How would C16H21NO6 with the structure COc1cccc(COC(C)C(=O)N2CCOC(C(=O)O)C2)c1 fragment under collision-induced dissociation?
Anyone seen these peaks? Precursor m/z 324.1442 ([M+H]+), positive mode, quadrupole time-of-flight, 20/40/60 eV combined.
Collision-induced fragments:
       m/z         RA Annotation
    77.039          7      C6H5+
    78.047          3      C6H6+
    91.055         24      C7H7+
   106.041          2     C7H6O+
   121.065        100     C8H9O+
